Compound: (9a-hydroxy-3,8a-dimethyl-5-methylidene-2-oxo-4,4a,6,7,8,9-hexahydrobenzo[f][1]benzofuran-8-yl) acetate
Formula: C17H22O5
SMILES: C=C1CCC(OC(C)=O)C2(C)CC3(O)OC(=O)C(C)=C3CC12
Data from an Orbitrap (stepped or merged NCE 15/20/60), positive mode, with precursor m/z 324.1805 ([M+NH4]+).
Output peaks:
- Large, 30-100%: 229.123 [C15H17O2+],307.154 [C17H23O5+]
- Medium, 5-30%: 91.054 [C7H7+],105.070 [C8H9+],131.085 [C10H11+],145.101 [C11H13+],159.080 [C11H11O+],187.075 [C12H11O2+],219.138 [C14H19O2+],247.133 [C15H19O3+]
- Small, 0-5%: 43.018 [C2H3O+],93.069 [C7H9+],119.086 [C9H11+],129.070 [C10H9+],143.086 [C11H11+],173.132 [C13H17+]
